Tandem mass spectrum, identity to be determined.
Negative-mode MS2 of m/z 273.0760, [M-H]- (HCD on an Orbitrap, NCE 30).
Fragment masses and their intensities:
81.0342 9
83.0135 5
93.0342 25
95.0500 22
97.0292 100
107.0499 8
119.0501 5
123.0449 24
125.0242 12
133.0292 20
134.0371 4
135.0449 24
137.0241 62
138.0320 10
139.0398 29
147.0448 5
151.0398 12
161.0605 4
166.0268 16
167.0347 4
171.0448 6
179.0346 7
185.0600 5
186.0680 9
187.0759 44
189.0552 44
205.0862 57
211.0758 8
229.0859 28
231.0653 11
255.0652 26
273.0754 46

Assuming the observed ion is [M-H]-, M is 273.0760 + 1.0073 = 274.0833 Da.
Mass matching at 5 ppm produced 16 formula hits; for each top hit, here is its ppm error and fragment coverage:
C9H15N4O4P +0.7 ppm, 88%
C13H16F2O2S -2.3 ppm, 97%
C8H11FN6O4 +2.5 ppm, 82%
C15H14O5 -3.1 ppm, 100%
Fragment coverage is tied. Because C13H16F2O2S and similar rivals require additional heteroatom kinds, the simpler C15H14O5 is chosen (-3.1 ppm; RDBE 9).
Taking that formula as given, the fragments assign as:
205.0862 C12H13O3-, loss of C3O2
187.0759 C12H11O2-, loss of C3H2O3
139.0398 C7H7O3-, loss of C8H6O2
137.0241 C7H5O3-, loss of C8H8O2
97.0292 C5H5O2-, loss of C10H8O3
Putative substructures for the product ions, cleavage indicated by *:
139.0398 *Cc1c(O)cc(O)cc1O*
137.0241 *Cc1c(O)cc(O)cc1O*
Answer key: (+)-Afzelechin (C15H14O5); SMILES Oc1ccc(C2Oc3cc(O)cc(O)c3CC2O)cc1
Biosynthetic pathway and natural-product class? Shikimates and Phenylpropanoids > Flavonoids
